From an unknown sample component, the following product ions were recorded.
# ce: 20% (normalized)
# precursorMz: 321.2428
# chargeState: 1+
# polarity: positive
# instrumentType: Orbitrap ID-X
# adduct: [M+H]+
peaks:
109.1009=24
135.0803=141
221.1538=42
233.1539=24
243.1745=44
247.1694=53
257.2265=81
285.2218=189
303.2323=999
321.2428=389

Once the [M+H]+ adduct is accounted for, M = 321.2428 - 1.0073 = 320.2355 Da.
Candidates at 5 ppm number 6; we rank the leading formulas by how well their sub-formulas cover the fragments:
C20H32O3 +1.2 ppm, 85%
C13H32N6OS -1.0 ppm, 64%
C15H33ClN4O +3.9 ppm, 10%
For C20H32O3, m/z 257.2265 corresponds to C19H29+; C13H32N6OS offers no such fragment.
Fragments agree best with C20H32O3, which has 5 rings plus double bonds and a +1.2 ppm error.
With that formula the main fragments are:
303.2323 C20H31O2+, loss of water (H2O)
285.2218 C20H29O+, loss of two waters (H4O2)
257.2265 C19H29+, loss of CH4O3
247.1694 C16H23O2+, loss of C4H10O
135.0803 C9H11O+, loss of C11H22O2
Substructures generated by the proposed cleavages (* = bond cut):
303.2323 *C(=O)CC(C)CCC1(C)C(C)CCC2(C)C(C)=CC(=O)CC21
135.0803 *CC1(C)C(C)=CC(=O)CC1*
The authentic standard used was DITERPENE DERIV 329, C20H32O3, SMILES CC1=CC(=O)CC2C1(C)CCC(C)C2(C)CCC(C)CC(=O)O.
What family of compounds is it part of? Diterpenoids
